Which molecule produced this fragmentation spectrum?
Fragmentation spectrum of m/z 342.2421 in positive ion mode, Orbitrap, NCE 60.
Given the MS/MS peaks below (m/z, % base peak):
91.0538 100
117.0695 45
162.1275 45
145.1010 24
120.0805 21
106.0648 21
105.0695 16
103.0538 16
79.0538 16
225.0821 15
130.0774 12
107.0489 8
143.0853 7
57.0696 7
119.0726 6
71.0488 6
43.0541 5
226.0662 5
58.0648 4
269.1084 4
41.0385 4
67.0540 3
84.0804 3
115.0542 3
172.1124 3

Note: [M+H]+ assumed; M = 342.2421 - 1.0073 = 341.2348 Da.
Entry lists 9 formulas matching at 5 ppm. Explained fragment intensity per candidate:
C17H32ClN5 +0.6 ppm, 63%
C22H31NO2 -1.9 ppm, 93%
C15H28FN7O +2.6 ppm, 91%
C15H31N7S -3.9 ppm, 87%
In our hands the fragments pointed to C22H31NO2: -1.9 ppm, RDBE 8.
Here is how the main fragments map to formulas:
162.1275 C11H16N+, loss of C11H16O2
145.1010 C11H13+, loss of C11H19NO2
120.0805 C8H10N+, loss of C14H22O2
117.0695 C9H9+, loss of C13H23NO2
91.0538 C7H7+, loss of C15H25NO2; benzyl/tropylium
Everything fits c1ccccc1C(O)C(CCC)NC(CCC)C(O)c1ccccc1, a C22H31NO2 molecule.
